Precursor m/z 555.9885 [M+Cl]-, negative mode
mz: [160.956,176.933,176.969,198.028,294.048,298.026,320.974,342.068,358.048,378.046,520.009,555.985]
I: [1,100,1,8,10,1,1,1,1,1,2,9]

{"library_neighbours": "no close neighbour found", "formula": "C20H16Cl2F3N3O4S", "fragments": "176.933 C6H3Cl2S-", "class": "Organoheterocyclic compounds > Azoles > Triazoles", "groups": "alcohol, thioether, benzene ring, aryl fluoride, aryl chloride", "smiles": "OCC1OC(Sc2ccc(Cl)c(Cl)c2)C(O)C(n2cc(-c3cc(F)c(F)c(F)c3)nn2)C1O", "instrument": "Orbitrap ID-X", "collision_energy": "NCE 20%"}
